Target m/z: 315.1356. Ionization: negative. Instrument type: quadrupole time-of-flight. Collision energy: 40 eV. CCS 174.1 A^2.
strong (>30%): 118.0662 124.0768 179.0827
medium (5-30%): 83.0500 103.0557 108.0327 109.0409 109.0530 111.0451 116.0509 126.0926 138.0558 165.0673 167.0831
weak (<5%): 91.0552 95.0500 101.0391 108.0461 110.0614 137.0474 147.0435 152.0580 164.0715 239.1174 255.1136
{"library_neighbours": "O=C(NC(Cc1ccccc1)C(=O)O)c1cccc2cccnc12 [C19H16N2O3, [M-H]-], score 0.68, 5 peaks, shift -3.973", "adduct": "[M-H]-", "formula": "C17H20N2O4", "rdbe": "9", "smiles": "Cc1noc(C(C)C)c1C(=O)NC(Cc1ccccc1)C(=O)O"}
